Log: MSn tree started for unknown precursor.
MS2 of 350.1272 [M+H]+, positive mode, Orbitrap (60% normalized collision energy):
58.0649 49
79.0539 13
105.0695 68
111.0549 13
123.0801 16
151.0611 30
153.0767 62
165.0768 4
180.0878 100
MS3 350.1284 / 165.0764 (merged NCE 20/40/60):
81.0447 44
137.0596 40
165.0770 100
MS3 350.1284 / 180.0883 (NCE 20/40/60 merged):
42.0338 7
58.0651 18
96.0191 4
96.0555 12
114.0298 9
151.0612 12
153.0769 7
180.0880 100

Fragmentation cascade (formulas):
C15H20N5O3S+, minus C8H11NO2S gives C7H9N4O+
C15H20N5O3S+, minus C8H10O2S gives C7H10N5O+
- Identify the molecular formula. C15H19N5O3S
- Suggested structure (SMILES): Cc1ccc(S(=O)(=O)NCc2nnc3n2CCN(C)C3=O)c(C)c1
